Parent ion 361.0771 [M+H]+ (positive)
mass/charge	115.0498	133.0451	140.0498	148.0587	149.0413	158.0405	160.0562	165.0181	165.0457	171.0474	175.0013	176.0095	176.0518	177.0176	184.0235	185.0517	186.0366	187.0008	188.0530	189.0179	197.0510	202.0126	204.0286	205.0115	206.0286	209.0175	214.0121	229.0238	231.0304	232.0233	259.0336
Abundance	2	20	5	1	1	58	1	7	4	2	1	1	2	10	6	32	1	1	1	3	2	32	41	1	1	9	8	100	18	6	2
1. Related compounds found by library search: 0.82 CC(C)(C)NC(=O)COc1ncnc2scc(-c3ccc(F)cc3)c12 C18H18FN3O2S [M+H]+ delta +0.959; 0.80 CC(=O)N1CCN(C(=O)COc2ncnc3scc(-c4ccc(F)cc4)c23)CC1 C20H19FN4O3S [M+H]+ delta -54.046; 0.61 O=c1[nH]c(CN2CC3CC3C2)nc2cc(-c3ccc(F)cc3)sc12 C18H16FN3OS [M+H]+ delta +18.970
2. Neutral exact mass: 360.0692
3. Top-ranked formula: C16H13FN4O3S
4. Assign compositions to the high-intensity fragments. 229.0238 C12H6FN2S+, 214.0121 C12H5FNS+
5. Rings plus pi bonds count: 12
6. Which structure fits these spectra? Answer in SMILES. CNC(=O)NC(=O)COc1ncnc2scc(-c3ccc(F)cc3)c12
7. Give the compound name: 1-(2-{[5-(4-fluorophenyl)thieno[2,3-d]pyrimidin-4-yl]oxy}acetyl)-3-methylurea
8. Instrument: Bruker timsTOF Pro 2
9. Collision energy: 60 eV
10. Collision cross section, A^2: 180.0
